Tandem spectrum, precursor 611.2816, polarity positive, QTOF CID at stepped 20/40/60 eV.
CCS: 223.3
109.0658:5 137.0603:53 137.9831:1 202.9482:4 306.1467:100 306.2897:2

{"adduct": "[2M+H]+", "neutral_mass": "305.1376", "formula": "C15H19N3O4", "smiles": "CCCc1occc1C(=O)N1CCCC(c2n[nH]c(=O)o2)C1", "name": "5-[1-(2-propylfuran-3-carbonyl)piperidin-3-yl]-2,3-dihydro-1,3,4-oxadiazol-2-one"}
